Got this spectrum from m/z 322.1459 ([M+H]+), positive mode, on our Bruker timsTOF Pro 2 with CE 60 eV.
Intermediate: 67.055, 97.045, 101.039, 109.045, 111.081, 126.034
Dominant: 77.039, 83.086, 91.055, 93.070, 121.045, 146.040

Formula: C17H20FNO4
Precursor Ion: C17H21FNO4+
Diagnostic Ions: 109.045 = fluorobenzyl
Smiles: O=C(O)C(CNC(=O)C12CCCC1OCC2)c1ccc(F)cc1
Name: rac-3-{[(3aR,6aS)-hexahydro-2H-cyclopenta[b]furan-3a-yl]formamido}-2-(4-fluorophenyl)propanoic acid
